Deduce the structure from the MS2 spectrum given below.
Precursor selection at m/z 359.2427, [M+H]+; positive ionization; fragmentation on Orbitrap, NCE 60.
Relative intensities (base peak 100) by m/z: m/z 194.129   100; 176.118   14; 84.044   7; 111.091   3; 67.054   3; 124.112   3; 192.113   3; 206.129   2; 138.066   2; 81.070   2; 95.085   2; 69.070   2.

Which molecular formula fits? C20H30N4O2. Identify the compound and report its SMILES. Cc1cc(=O)n(CC(=O)NCCC2=CCCCC2)c(N2CCCCC2)n1. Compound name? N-[2-(CYCLOHEX-1-EN-1-YL)ETHYL]-2-[4-METHYL-6-OXO-2-(PIPERIDIN-1-YL)-1,6-DIHYDROPYRIMIDIN-1-YL]ACETAMIDE.
